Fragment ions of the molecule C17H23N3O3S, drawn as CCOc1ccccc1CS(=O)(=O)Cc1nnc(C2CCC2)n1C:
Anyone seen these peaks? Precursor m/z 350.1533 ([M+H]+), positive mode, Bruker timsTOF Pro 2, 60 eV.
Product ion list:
65.040=3 C5H5+
77.039=16 C6H5+
79.055=14 C6H7+
91.055=100 C7H7+
95.061=4
97.064=10
105.070=3 C8H9+
107.050=24 C7H7O+
107.086=6 C8H11+
109.077=5
111.079=3
115.055=6 C9H7+
117.070=3 C9H9+
122.072=90 C6H8N3+
124.088=34 C6H10N3+
135.081=8 C9H11O+
136.087=33 C7H10N3+
150.103=70 C8H12N3+
210.103=3
212.119=22
